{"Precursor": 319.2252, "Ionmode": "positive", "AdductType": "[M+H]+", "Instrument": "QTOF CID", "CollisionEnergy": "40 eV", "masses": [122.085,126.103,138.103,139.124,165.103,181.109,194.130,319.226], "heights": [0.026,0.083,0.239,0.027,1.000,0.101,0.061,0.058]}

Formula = C16H26N6O
Smiles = CC(C)c1nnc(CNC(=O)c2cc(C(C)(C)C)nn2C)n1C
